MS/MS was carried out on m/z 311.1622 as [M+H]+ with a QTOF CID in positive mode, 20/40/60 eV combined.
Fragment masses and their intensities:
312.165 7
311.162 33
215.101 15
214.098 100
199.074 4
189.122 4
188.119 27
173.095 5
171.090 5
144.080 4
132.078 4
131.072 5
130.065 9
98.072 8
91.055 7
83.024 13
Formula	C16H18N6O
Precursor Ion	C16H19N6O+
Smiles	Cc1ccccc1-c1cc(NC(=O)Nc2cnn(C)c2)n(C)n1
